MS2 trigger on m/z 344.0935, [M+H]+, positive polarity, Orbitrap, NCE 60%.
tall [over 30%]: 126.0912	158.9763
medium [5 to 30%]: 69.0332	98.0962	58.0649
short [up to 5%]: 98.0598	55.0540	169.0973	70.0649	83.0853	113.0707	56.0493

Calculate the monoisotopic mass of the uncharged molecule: 343.0854
Can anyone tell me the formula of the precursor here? C15H20Cl2N3O2+
Annotated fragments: 158.9763 C7H5Cl2+; 126.0912 C7H12NO+; 69.0332 C4H5O+
Ion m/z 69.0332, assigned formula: C4H5O+
Anyone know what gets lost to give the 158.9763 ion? C8H15N3O2
What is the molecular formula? C15H19Cl2N3O2
DBE: 7
Groups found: lactam; urea; benzene ring; aryl chloride
In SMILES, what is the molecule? CC(CN1CCCC1=O)NC(=O)NCc1cccc(Cl)c1Cl
